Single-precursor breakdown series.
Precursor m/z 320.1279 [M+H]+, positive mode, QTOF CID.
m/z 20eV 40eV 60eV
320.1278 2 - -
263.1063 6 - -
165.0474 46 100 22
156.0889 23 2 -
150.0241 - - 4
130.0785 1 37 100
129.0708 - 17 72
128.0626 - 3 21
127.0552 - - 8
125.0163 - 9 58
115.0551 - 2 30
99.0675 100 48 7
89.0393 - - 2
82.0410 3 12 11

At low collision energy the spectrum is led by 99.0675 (C3H7N4+); at high energy, 130.0785 (C10H10+) takes over.
- Assigned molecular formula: C15H18ClN5O
- Identity: 1-({1-[(1S)-7-chloro-1,2,3,4-tetrahydronaphthalen-1-yl]-1H-1,2,3-triazol-4-yl}methyl)-3-methylurea
- What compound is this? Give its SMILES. CNC(=O)NCc1cn(C2CCCc3ccc(Cl)cc32)nn1
